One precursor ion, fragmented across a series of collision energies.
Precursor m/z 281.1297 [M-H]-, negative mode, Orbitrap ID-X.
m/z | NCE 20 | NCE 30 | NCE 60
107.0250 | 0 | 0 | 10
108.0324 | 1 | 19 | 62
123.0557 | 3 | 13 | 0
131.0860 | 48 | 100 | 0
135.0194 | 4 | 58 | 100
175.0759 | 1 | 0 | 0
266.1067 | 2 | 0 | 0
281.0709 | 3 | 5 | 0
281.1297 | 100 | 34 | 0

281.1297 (C17H17N2O2-) dominates at low energy and 135.0194 (C6H3N2O2-) at high energy.
1. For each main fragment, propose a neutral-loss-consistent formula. 135.0194 C6H3N2O2-; 131.0860 C10H11-; 123.0557 C6H7N2O-; 108.0324 C5H4N2O-; 107.0250 C5H3N2O-
2. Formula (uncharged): C17H18N2O2
3. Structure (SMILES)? COc1ccc(NC(=O)C(c2ccccc2)C2CC2)cn1
